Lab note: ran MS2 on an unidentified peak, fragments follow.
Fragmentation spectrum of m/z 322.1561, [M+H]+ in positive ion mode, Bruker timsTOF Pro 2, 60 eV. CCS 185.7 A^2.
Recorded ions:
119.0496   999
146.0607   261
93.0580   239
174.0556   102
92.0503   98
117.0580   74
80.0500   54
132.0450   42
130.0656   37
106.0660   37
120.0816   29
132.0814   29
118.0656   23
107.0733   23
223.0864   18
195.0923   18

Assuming [M+H]+, what neutral mass results? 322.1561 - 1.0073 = 321.1488 Da.
33 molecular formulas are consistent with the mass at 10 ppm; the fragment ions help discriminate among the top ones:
C16H20FN3O3 -0.1 ppm, 98%
C17H24NO3P -1.7 ppm, 98%
C18H24ClNO2 -2.3 ppm, 98%
C19H19N3O2 +3.4 ppm, 99%
C16H23N3O2S -7.1 ppm, 98%
Taking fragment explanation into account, C19H19N3O2 ranks highest (+3.4 ppm; RDBE 12).
Formulas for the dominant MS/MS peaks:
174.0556 C10H8NO2+, loss of C9H12N2
146.0607 C9H8NO+, loss of C10H12N2O
132.0450 C8H6NO+, loss of C11H14N2O
117.0580 C8H7N+, loss of C11H13N2O2
93.0580 C6H7N+, loss of C13H13N2O2
92.0503 C6H6N+, loss of C13H14N2O2
80.0500 C5H6N+, loss of C14H14N2O2
Substructures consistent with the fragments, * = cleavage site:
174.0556 *C(=O)c1cc2ccc(OC)cc2[nH]1
146.0607 *c1cc2ccc(OC)cc2[nH]1
132.0450 *Oc1ccc2cc(*)[nH]c2c1
117.0580 *c1ccc2cc(*)[nH]c2c1
Identified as N-cyclopropyl-6-methoxy-N-[(pyridin-3-yl)methyl]-1H-indole-2-carboxamide (C19H19N3O2); SMILES: COc1ccc2cc(C(=O)N(Cc3cccnc3)C3CC3)[nH]c2c1
